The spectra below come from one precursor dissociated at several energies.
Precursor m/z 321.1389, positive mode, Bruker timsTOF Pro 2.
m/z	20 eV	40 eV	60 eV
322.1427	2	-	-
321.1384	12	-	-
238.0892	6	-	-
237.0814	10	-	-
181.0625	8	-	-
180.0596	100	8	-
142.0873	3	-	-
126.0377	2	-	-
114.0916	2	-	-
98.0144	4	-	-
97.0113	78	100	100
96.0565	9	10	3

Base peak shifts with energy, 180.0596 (C8H10N3S+) first, then 97.0113 (C5H5S+) at the top of the ramp.
- Adduct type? [M+H]+
- Main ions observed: 237.0814 C10H13N4OS+, 180.0596 C8H10N3S+, 97.0113 C5H5S+
- Top-ranked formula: C15H20N4O2S
- Deduced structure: CCC(C)C(=O)NCC(=O)Nc1ccnn1Cc1ccsc1
